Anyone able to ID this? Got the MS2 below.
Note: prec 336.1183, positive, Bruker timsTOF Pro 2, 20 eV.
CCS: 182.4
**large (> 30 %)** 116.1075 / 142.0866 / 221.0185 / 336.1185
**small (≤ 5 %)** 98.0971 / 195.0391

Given [M+H]+, one obtains M = 336.1183 - 1.0073 = 335.1110 Da.
Of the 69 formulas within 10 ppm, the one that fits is C16H18FN3O2S (+1.9 ppm, RDBE 9).
Reading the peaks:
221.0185 C10H6FN2OS+, loss of C6H13NO
195.0391 C9H8FN2S+, loss of C7H11NO2
142.0866 C7H12NO2+, loss of C9H7FN2S
116.1075 C6H14NO+, loss of C10H5FN2OS
98.0971 C6H12N+, loss of C10H7FN2O2S
Fragment-to-structure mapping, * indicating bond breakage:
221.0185 *C(=O)Nc1ncc(-c2ccccc2F)s1
195.0391 *Nc1ncc(-c2ccccc2F)s1
142.0866 *C(=O)N1CCC(CO)CC1
116.1075 *N1CCC(CO)CC1
Pretty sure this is O=C(Nc1ncc(-c2ccccc2F)s1)N1CCC(CO)CC1 - formula checks out as C16H18FN3O2S.
